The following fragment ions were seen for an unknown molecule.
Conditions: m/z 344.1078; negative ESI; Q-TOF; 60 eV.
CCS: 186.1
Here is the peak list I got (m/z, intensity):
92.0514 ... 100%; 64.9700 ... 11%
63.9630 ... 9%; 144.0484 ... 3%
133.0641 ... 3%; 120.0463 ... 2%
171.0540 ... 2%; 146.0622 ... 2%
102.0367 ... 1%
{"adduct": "[M-H]-", "formula": "C17H19N3O3S", "smiles": "Cc1ccc(CNS(=O)(=O)C2CN(C(=O)c3ccccc3)C2)cn1"}
